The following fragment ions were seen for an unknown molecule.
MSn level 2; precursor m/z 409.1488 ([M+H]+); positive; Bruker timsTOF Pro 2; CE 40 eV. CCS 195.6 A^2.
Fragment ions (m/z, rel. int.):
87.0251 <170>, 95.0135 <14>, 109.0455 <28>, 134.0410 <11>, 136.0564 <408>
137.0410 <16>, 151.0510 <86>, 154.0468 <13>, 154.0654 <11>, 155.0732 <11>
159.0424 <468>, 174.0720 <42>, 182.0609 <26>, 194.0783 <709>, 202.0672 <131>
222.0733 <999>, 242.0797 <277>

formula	C19H19F3N4O3
smiles	CCn1nc(C(=O)NC2CC(=O)N(Cc3ccccc3C(F)(F)F)C2)ccc1=O
